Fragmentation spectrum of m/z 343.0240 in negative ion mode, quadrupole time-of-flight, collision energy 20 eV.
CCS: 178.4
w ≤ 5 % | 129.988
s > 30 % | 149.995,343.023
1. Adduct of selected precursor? [M-H]-
2. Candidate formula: C13H11ClF2N4OS
3. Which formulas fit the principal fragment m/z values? 149.995 C3H2F2N3S-
4. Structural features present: urea, benzene ring, aryl chloride
5. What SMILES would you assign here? O=C(Nc1nnc(C(F)F)s1)NC1CCc2cc(Cl)ccc21
